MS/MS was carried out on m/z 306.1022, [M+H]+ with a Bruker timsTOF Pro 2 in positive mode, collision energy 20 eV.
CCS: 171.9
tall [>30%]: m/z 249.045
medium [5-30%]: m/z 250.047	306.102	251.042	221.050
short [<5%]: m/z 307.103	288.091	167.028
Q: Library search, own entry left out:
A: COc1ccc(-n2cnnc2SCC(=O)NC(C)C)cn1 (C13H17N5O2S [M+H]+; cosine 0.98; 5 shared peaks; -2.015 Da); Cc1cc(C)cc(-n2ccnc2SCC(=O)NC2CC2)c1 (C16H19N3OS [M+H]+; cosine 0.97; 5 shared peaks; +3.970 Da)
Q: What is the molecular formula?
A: C13H15N5O2S
Q: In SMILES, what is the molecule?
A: COc1ccc(-n2cnnc2SCC(=O)NC2CC2)cn1
